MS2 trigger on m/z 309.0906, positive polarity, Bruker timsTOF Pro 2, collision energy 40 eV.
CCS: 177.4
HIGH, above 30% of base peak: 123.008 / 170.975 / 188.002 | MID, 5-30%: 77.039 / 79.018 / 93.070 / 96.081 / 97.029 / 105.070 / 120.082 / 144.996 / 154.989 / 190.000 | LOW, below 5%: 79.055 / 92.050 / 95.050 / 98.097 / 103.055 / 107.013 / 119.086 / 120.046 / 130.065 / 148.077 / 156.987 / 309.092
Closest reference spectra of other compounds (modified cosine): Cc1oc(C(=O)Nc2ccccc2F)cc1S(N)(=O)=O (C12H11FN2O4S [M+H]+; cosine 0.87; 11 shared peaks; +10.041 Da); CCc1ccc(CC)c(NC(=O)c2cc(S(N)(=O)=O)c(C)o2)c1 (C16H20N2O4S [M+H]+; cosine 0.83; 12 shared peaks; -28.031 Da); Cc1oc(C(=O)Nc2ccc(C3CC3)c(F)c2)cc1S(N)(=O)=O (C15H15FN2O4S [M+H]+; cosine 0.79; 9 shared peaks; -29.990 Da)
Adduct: [M+H]+
Formula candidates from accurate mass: C14H16N2O4S (+0.8 ppm), C10H16N2O9 (-7.3 ppm), C11H18Cl2N4O2 (+8.6 ppm); 63 CHNOPSFCl formulas within 10 ppm
MolecularFormula: C14H16N2O4S
How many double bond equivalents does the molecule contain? 8
Resolved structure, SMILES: CCc1ccc(NC(=O)c2cc(S(N)(=O)=O)c(C)o2)cc1
